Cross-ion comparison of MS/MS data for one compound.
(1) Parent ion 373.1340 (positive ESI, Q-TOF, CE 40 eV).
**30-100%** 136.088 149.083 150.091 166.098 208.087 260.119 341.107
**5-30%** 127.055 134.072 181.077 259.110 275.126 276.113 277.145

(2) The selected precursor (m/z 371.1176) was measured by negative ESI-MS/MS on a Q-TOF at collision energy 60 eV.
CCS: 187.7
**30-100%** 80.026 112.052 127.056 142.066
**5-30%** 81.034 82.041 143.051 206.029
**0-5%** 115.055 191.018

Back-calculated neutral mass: 372.1267 from 373.1340 as [M+H]+, 372.1249 from 371.1176 as [M-H]-.
formula: C18H20N4O3S
fragments: from the [M-H]- precursor, 206.029 C10H8NO2S-, 127.056 C10H7-, 112.052 C4H6N3O-, 82.041 C3H4N3-, 80.026 C3H2N3-
name: N-[2-(methoxymethyl)-5H,6H,7H,8H-[1,2,4]triazolo[1,5-a]pyridin-8-yl]naphthalene-2-sulfonamide
smiles: COCc1nc2n(n1)CCCC2NS(=O)(=O)c1ccc2ccccc2c1
